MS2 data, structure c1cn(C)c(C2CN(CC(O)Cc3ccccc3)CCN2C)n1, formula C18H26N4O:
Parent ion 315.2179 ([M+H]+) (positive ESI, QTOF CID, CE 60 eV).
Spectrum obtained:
BEGIN PEAKS
moz 68.0490 height 3 id C4H6N+
moz 70.0647 height 13 id C4H8N+
moz 82.0521 height 2 id C4H6N2+
moz 82.0644 height 4 id C5H8N+
moz 83.0602 height 30 id C4H7N2+
moz 91.0543 height 15 id C7H7+
moz 97.0761 height 34 id C5H9N2+
moz 98.0838 height 100 id C5H10N2+
moz 109.0764 height 4 id C6H9N2+
moz 115.0541 height 3 id C9H7+
moz 117.0700 height 8 id C9H9+
moz 123.0917 height 4 id C7H11N2+
moz 124.0999 height 10 id C7H12N2+
END PEAKS
CCS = 176.6
